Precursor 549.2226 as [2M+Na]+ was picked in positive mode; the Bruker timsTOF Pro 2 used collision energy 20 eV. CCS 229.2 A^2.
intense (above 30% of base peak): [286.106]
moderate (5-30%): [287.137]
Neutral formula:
C14H17NO4
What's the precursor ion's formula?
C28H34N2NaO8+
